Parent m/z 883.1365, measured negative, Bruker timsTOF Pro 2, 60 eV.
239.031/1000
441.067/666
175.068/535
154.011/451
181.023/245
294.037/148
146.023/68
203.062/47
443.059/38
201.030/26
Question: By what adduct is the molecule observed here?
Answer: [2M-H]-
Question: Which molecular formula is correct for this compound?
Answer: C18H14F4N4O3S
Question: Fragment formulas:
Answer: 175.068 C10H8FN2-
Question: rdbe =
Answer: 12
Question: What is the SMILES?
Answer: c1(F)c(NC(=O)CNS(=O)(=O)c2cnn(-c3ccc(F)cc3)c2C)ccc(F)c1F
